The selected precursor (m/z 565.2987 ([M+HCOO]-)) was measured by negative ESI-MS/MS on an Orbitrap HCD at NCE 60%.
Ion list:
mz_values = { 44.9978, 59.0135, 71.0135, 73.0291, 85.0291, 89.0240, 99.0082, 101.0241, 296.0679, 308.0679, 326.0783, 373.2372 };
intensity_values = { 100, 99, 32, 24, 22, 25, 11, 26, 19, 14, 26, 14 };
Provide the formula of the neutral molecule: C29H44O8. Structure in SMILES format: C1=C(C2CCC3(O)C4CCC5CC(OC6OC(C)C(O)C(O)C6O)CCC5(C)C4CCC23C)COC1=O. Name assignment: Evomonoside.
